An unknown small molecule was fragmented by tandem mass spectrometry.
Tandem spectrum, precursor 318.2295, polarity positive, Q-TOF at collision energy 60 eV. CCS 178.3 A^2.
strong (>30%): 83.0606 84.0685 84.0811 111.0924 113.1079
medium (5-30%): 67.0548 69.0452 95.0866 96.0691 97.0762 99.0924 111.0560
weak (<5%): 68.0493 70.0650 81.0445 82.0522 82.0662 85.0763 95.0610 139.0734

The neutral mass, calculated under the [M+H]+ assumption, is 318.2295 - 1.0073 = 317.2222 Da.
For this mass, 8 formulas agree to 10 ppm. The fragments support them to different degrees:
C14H28FN5O2 -1.5 ppm, 100%
C17H27N5O +2.1 ppm, 100%
C15H32N3O2P -3.1 ppm, 100%
C16H32ClN3O -3.7 ppm, 92%
C14H31N5OS -8.5 ppm, 100%
Rather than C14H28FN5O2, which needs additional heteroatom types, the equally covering C17H27N5O is selected (+2.1 ppm, RDBE 7).
Identify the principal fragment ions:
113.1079 C6H13N2+, loss of C11H15N3O
111.0924 C6H11N2+, loss of C11H17N3O
111.0560 C5H7N2O+, loss of C12H21N3
97.0762 C5H9N2+, loss of C12H19N3O
96.0691 C5H8N2+, loss of C12H20N3O
84.0811 C5H10N+, loss of C12H18N4O
84.0685 C4H8N2+, loss of C13H20N3O
83.0606 C4H7N2+, loss of C13H21N3O
69.0452 C3H5N2+, loss of C14H23N3O
Assigned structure CCN1CCN(C(=O)NCCC2=CCCC2)CC1c1ncc[nH]1; molecular formula C17H27N5O.
